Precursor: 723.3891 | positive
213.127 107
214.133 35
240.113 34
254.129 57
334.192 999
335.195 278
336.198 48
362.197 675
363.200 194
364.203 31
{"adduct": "[2M+H]+", "formula": "C21H23N5O", "precursor_ion": "C42H47N10O2+", "groups": "amide; benzene ring; imidazole; alkyne", "smiles": "C#CCCC1(CCC(=O)Nc2ccc(-c3cn4c(n3)CCCC4)cc2)N=N1", "instrument": "Bruker timsTOF Pro 2", "collision_energy": "stepped 20/40/60 eV", "ccs": "275.1"}
